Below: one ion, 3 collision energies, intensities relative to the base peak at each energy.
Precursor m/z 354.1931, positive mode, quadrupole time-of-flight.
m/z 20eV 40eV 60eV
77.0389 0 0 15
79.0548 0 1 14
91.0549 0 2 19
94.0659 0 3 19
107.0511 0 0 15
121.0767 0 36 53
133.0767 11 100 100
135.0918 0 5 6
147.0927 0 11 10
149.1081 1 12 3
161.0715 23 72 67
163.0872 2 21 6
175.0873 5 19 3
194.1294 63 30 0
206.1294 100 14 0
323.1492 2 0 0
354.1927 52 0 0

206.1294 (C11H16N3O+) is most intense at low collision energy but is overtaken by 133.0767 (C8H9N2+) at high collision energy.
Precursor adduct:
[M+H]+
Write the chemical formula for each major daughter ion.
206.1294 C11H16N3O+, 194.1294 C10H16N3O+, 175.0873 C10H11N2O+, 163.0872 C9H11N2O+, 161.0715 C9H9N2O+, 149.1081 C9H13N2+, 147.0927 C9H11N2+, 133.0767 C8H9N2+
So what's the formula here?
C19H23N5O2
SMILES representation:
Cc1ccc2oc(NCC3CCC(=O)N(C)C3c3cnn(C)c3)nc2c1
Structure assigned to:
(5R,6S)-1-methyl-5-{[(5-methyl-1,3-benzoxazol-2-yl)amino]methyl}-6-(1-methyl-1H-pyrazol-4-yl)piperidin-2-one
